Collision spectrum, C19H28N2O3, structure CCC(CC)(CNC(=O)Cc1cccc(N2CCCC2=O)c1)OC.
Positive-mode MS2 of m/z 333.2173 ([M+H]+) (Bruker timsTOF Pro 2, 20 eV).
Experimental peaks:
DOMINANT [> 30 %]: 301.1952 [C18H25N2O2+], 219.1133 [C12H15N2O2+], 202.0882 [C12H12NO2+]. INTERMEDIATE [5–30 %]: 100.1115 [C6H14N+], 302.1887, 219.1206, 175.0971. MINOR [≤ 5 %]: 218.0986, 159.0809 [C11H11O+], 203.0870, 174.0926 [C11H12NO+], 221.1159, 159.0784, 160.1135 [C11H14N+].
CCS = 277.1
